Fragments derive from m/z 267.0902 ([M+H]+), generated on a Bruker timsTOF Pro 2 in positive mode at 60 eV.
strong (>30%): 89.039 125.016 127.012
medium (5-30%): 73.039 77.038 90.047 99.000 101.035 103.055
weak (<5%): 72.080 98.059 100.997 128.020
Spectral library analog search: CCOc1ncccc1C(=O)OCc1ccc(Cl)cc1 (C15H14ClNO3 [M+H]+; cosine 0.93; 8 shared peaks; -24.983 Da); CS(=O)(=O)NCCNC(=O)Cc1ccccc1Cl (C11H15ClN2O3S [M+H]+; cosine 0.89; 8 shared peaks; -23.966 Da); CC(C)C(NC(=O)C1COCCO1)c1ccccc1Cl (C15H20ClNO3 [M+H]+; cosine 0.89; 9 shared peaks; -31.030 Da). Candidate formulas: C10H18O6S (+1.9 ppm), C13H15ClN2O2 (+2.7 ppm), C16H11FN2O (-9.8 ppm); 27 CHNOPSFCl formulas within 10 ppm. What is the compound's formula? C13H15ClN2O2. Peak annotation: 125.016 C7H6Cl+; 101.035 C3H5N2O2+; 77.038 C6H5+. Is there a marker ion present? 125.016 = chlorobenzyl; 77.038 = phenyl. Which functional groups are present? imide; urea; benzene ring; aryl chloride. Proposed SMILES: CC(C)(CN1C(=O)CNC1=O)c1cccc(Cl)c1.
